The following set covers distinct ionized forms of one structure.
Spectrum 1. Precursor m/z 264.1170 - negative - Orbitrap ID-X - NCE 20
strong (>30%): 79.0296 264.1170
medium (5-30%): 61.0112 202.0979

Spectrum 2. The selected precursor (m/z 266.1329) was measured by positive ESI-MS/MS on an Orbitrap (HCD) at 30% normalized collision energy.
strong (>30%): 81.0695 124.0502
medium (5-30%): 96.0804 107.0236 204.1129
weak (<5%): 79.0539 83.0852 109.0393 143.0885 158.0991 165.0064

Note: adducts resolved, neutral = 265.1243 from 264.1170 as [M-H]-, 265.1256 from 266.1329 as [M+H]+.
FORMULA: C13H19N3OS
FRAGMENTS: from the [M-H]- precursor, 202.0979 C11H12N3O-, 79.0296 C4H3N2-, 61.0112 C2H5S-
SMILES: CCSC1CCCC(NC(=O)c2cncnc2)C1
